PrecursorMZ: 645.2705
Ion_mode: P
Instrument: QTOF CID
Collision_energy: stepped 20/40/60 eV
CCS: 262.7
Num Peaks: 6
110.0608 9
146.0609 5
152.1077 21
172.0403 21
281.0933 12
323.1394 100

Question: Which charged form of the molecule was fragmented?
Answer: [2M+H]+
Question: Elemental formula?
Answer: C19H18N2O3
Question: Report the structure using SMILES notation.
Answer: CCCOc1cccc(NC(=O)c2c[nH]c(=O)c3ccccc23)c1
Question: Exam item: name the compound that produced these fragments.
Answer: 1-oxo-N-(3-propoxyphenyl)-1,2-dihydroisoquinoline-4-carboxamide
